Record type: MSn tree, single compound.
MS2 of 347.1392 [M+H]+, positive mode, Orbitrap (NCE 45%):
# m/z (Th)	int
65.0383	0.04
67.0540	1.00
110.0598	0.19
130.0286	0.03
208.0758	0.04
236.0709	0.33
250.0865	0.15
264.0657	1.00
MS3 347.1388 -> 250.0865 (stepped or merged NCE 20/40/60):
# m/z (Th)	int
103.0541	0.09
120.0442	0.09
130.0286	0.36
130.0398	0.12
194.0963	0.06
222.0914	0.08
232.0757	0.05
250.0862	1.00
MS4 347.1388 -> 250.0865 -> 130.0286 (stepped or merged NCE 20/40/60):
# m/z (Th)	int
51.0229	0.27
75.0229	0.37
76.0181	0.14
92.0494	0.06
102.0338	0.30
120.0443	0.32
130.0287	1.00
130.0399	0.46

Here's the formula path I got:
C21H19N2O3+ -(C5H7NO)-> C16H12NO2+ -(C8H8O)-> C8H4NO+
Question: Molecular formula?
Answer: C21H18N2O3
Question: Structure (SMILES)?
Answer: N1(c2ccc(C(=O)N3CC=CCC3)c(C)c2)C(=O)c2ccccc2C1=O
